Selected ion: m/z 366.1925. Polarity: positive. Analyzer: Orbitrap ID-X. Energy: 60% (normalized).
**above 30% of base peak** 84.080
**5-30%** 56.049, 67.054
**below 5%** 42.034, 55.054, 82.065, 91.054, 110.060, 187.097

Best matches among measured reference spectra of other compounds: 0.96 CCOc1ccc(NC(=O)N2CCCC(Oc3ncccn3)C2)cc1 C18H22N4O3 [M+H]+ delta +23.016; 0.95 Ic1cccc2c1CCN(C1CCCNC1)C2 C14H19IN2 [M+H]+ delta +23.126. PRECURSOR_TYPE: [M+H]+. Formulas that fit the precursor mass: C20H23N5O2 (+0.1 ppm), C9H26ClF2N9O2 (-3.8 ppm), C19H27NO6 (+3.8 ppm); 21 CHNOPSFCl formulas within 5 ppm. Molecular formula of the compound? C20H23N5O2. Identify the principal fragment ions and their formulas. 84.080 C5H10N+, 67.054 C5H7+, 56.049 C3H6N+. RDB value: 12. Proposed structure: N#Cc1nccnc1OC1CCCN(C(=O)NCCCc2ccccc2)C1.
